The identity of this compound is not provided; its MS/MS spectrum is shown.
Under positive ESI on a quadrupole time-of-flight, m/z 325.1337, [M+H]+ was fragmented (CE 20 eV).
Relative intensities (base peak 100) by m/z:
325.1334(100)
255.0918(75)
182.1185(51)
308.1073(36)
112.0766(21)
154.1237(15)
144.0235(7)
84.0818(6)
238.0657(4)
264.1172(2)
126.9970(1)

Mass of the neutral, [M+H]+ basis: 325.1337 - 1.0073 = 324.1264 Da
Formula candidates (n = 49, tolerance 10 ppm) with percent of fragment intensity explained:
C11H21FN4O4S -1.0 ppm, 100%
C14H20N4O3S +2.5 ppm, 100%
C12H25N2O4PS -2.6 ppm, 100%
C10H20N4O8 -5.2 ppm, 100%
Fragment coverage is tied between C14H20N4O3S and C10H20N4O8; the assignment is C14H20N4O3S (+2.5 ppm, RDBE 7).
With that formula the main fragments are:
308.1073 C14H18N3O3S+, loss of ammonia (H3N)
255.0918 C10H15N4O2S+, loss of C4H6O
182.1185 C10H16NO2+, loss of C4H5N3OS
154.1237 C9H16NO+, loss of C5H5N3O2S
112.0766 C6H10NO+, loss of C8H11N3O2S
Cleavage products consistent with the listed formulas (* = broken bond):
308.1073 *C(=O)c1csc(NC(=O)C2CCCN(C(=O)CCC)C2)n1
255.0918 *N1CCCC(C(=O)Nc2nc(C(N)=O)cs2)C1
182.1185 *C(=O)C1CCCN(C(=O)CCC)C1
154.1237 *C1CCCN(C(=O)CCC)C1
The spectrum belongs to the C14H20N4O3S compound C1(C(=O)Nc2nc(C(N)=O)cs2)CCCN(C(=O)CCC)C1.
